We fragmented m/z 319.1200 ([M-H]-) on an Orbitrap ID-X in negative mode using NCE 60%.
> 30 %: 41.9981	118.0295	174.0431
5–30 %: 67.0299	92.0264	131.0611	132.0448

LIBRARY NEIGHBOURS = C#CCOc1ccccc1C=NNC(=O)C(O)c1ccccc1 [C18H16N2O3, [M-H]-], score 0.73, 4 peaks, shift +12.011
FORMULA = C18H16N4O2
FRAGMENTS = 174.0431 C9H6N2O2-, 131.0611 C8H7N2-, 118.0295 C7H4NO-, 41.9981 CNO-
SMILES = Cn1c(CNC(=O)Cc2noc3ccccc23)nc2ccccc21
